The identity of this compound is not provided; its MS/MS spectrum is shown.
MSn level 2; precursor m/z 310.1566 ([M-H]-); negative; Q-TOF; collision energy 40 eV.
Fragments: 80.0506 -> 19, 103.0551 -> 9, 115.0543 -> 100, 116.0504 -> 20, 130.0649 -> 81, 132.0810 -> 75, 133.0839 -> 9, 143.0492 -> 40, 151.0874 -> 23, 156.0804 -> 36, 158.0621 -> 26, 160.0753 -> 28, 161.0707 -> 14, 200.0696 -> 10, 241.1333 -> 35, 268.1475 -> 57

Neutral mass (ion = [M-H]-): 310.1566 + 1.0073 = 311.1639 Da.
Accurate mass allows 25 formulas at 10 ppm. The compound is C18H21N3O2 (+1.6 ppm, 10 rings plus double bonds).
Consistent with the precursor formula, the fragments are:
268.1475 C16H18N3O-, loss of ketene (C2H2O)
241.1333 C15H17N2O-, loss of C3H3NO
156.0804 C11H10N-, loss of C7H10N2O2
143.0492 C10H7O-, loss of C8H13N3O
132.0810 C9H10N-, loss of C9H10N2O2
130.0649 C9H8N-, loss of C9H12N2O2
115.0543 C9H7-, loss of C9H13N3O2
Annotated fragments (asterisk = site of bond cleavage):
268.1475 *N1Cc2ccccc2CC1C(=O)NCc1cccn1C
241.1333 *c1ccccc1CC(*)C(=O)NCc1cccn1C
132.0810 *C1Cc2ccccc2CN1*
130.0649 *C1Cc2ccccc2CN1*
Taken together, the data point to 2-acetyl-N-[(1-methyl-1H-pyrrol-2-yl)methyl]-1,2,3,4-tetrahydroisoquinoline-3-carboxamide (C18H21N3O2; CC(=O)N1Cc2ccccc2CC1C(=O)NCc1cccn1C).
Note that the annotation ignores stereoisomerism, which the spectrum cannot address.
